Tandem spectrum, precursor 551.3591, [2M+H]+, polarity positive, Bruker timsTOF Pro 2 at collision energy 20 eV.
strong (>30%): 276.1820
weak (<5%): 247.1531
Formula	C14H21N5O
Smiles	O=C(Nc1cc2n(n1)CCNC2)C1NCC12CCCC2
Name	N-{4H,5H,6H,7H-pyrazolo[1,5-a]pyrazin-2-yl}-2-azaspiro[3.4]octane-1-carboxamide
